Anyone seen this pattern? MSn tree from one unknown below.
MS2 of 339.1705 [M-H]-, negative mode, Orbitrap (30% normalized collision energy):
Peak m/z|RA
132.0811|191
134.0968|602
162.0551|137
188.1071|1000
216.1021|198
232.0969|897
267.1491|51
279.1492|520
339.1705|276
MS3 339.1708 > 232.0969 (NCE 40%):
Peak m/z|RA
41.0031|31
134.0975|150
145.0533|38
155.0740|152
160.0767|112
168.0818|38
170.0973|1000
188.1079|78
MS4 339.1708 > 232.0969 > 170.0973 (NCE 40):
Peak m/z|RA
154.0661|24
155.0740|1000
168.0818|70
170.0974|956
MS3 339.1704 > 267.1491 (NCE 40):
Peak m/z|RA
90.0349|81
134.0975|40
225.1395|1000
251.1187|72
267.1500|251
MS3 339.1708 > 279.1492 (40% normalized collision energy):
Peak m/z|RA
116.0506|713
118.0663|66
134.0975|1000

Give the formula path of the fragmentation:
C20H23N2O3- -(C7H9N)-> C13H14NO3- -(CH2O3)-> C12H12N-
C20H23N2O3- -(C3H4O2)-> C17H19N2O-
C20H23N2O3- -(C2H4O2)-> C18H19N2O-
Formula	C20H24N2O3
Smiles	CCc1cccc(C)c1NC(=O)CC(NCc1ccccc1)C(=O)O
